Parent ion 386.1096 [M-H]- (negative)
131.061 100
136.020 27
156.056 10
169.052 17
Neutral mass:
387.1165
Which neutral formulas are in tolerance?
C19H22N3O2PS (-0.4 ppm), C18H18FN5O2S (+0.9 ppm), C12H21Cl2F2N7O (+4.1 ppm), C10H22F5N5OS2 (-4.4 ppm); 64 CHNOPSFCl formulas within 5 ppm
Identify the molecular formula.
C18H18FN5O2S
Identify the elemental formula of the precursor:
C18H17FN5O2S-
Name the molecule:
Atuveciclib
Write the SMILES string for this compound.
COc1cc(F)ccc1-c1ncnc(Nc2cccc(CS(C)(=N)=O)c2)n1
Instrument:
Orbitrap ID-X
CE:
NCE 60%
